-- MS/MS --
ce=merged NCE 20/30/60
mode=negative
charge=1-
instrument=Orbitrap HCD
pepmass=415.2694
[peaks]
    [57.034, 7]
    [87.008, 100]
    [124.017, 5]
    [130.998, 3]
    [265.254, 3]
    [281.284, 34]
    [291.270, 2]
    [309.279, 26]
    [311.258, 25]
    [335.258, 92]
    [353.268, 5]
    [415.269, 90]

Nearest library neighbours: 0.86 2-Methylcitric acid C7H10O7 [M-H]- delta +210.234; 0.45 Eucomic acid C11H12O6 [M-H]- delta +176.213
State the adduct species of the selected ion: [M-H]-
Assigned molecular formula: C22H40O7
What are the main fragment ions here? 353.268 C21H37O4-; 335.258 C21H35O3-; 311.258 C19H35O3-; 309.279 C20H37O2-; 281.284 C19H37O-; 124.017 C6H4O3-; 87.008 C3H3O3-; 57.034 C3H5O-
Based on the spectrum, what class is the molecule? Carboxylic acids and derivatives
Pathway/superclass/class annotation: Fatty acids; Fatty Acids and Conjugates
Structure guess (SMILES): CCCCCCCCCCCCCCCCC(C(=O)O)C(O)(CC(=O)O)C(=O)O
State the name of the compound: Agaric acid
Reported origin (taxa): Ischnoderma benzoinum
